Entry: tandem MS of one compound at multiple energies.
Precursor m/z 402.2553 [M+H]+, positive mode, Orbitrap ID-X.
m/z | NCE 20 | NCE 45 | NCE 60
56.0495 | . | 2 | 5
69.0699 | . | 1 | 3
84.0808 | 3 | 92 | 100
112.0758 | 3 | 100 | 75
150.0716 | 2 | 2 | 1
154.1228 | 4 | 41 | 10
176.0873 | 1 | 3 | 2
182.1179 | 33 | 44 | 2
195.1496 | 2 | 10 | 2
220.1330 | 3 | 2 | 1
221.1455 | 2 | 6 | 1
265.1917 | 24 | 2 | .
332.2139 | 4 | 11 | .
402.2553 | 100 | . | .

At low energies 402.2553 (C23H33FN3O2+) dominates the spectrum; 84.0808 (C5H10N+) does so at high energies.
Q: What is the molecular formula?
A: C23H32FN3O2
Q: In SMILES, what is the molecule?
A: c1(F)ccc2c(c1)CCN2C1CCN(C(=O)C2CCCN(C(=O)CCC)C2)CC1
